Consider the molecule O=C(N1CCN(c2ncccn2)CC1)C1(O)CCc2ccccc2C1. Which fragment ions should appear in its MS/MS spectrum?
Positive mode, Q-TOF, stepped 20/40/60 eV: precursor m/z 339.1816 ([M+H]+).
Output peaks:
m/z (Th)	int
79.0299	33
80.0502	37
95.0613	54
117.0707	57
119.0862	34
122.0722	561
127.0548	38
128.0628	107
129.0706	300
147.0813	116
148.0877	213
149.0834	297
157.0653	63
165.1145	414
191.0935	999
339.1826	237
CCS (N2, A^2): 180.4
